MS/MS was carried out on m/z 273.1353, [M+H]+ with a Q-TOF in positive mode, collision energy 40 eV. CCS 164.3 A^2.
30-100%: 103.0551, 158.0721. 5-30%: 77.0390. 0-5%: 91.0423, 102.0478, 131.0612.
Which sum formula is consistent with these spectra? C14H16N4O2
Precursor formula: C14H17N4O2+
Annotated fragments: 158.0721 C9H8N3+, 77.0390 C6H5+
Canonical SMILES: O=C(O)C1CCCN1Cc1cnn(-c2ccccc2)n1
